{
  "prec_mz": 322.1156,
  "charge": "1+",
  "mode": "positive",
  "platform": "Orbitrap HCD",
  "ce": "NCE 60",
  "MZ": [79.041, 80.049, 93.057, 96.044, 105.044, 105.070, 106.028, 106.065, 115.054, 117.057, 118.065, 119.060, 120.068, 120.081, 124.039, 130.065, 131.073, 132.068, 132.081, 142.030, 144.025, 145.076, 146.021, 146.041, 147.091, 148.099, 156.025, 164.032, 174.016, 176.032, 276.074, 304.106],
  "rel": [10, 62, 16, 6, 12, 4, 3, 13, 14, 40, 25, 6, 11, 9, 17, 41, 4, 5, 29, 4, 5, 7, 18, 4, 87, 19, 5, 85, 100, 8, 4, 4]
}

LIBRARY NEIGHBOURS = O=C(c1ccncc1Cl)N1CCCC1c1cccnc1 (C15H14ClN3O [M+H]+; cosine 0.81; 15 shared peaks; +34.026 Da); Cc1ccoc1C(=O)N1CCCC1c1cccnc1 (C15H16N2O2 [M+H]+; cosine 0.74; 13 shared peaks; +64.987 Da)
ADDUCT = [M+H]+
NEUTRAL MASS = 321.1089
FORMULA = C16H14F3N3O
SMILES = O=C(c1ccc(C(F)(F)F)nc1)N1CCCC1c1cccnc1
